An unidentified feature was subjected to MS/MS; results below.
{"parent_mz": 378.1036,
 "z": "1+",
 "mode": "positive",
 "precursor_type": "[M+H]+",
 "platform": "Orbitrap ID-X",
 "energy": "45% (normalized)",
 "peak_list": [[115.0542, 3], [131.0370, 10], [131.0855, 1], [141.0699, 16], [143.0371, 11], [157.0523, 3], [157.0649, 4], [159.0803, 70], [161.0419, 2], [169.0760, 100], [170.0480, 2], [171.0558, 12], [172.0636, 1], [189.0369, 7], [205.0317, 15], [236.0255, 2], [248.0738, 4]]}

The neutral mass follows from [M+H]+ as 378.1036 - 1.0073 = 377.0963 Da.
Mass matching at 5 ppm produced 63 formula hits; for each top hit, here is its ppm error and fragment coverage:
C17H20N3O3PS +0.1 ppm, 100%
C18H20ClN3O2S -0.4 ppm, 100%
C16H16FN5O3S +1.4 ppm, 99%
C13H17F2N5O4S -1.6 ppm, 99%
C18H20ClN3O2S and C17H20N3O3PS tie on the fragments. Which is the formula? C18H20ClN3O2S (-0.4 ppm, RDBE 10).
Formulas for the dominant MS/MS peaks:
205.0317 C11H9O2S+, loss of C7H12ClN3
189.0369 C11H9OS+, loss of C7H12ClN3O
143.0371 C6H8ClN2+, loss of C12H13NO2S
141.0699 C11H9+, loss of C7H12ClN3O2S
131.0370 C5H8ClN2+, loss of C13H13NO2S
Fragments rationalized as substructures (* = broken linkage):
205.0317 *S(=O)(=O)c1ccc2cc(C)ccc2c1
143.0371 *Cn1nc(C)c(Cl)c1C
141.0699 *c1ccc2cc(C)ccc2c1
131.0370 *n1nc(C)c(Cl)c1C
What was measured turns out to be Cc1ccc2cc(S(=O)(=O)NCCn3nc(C)c(Cl)c3C)ccc2c1, i.e. C18H20ClN3O2S.
